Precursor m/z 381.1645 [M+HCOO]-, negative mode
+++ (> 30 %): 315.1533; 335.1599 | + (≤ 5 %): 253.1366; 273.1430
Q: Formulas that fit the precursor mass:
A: C15H23F3N2O3 (+0.7 ppm), C10H24ClF3N6O (+3.2 ppm), C15H26F2N2O2S (-6.0 ppm), C11H19F3N8O (+8.6 ppm); 39 CHNOPSFCl formulas within 10 ppm
Q: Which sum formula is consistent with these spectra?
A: C15H23F3N2O3
Q: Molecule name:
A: N-{1-[2-(oxan-4-yl)acetyl]-6-(trifluoromethyl)piperidin-3-yl}acetamide
Q: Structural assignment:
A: CC(=O)NC1CCC(C(F)(F)F)N(C(=O)CC2CCOCC2)C1
Q: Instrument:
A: Bruker timsTOF Pro 2
Q: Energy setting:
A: 20 eV
Q: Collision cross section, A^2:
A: 182.1
